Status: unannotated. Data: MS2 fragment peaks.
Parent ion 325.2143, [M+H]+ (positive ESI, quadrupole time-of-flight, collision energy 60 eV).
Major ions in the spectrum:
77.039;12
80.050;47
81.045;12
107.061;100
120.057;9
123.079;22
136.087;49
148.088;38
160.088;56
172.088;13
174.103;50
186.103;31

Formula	C18H24N6
Smiles	Cc1cnc(C)c(N2CC(c3nc(C4CC4)n[nH]3)C(C3CC3)C2)n1
Name	3-[(3R,4R)-3-cyclopropyl-4-(3-cyclopropyl-1H-1,2,4-triazol-5-yl)pyrrolidin-1-yl]-2,5-dimethylpyrazine
